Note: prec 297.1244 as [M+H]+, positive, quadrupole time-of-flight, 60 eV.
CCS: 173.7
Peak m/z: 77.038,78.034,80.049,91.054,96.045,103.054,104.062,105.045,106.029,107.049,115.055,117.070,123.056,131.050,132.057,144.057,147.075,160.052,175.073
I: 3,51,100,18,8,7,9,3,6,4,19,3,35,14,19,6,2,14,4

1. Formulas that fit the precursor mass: C10H22ClN4O2P (+0.8 ppm), C10H16N8OS (+1.2 ppm), C17H16N2O3 (+3.5 ppm); 33 CHNOPSFCl formulas within 10 ppm
2. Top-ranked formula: C17H16N2O3
3. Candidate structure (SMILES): COc1cccc2cc(C(C)NC(=O)c3cccnc3)oc12
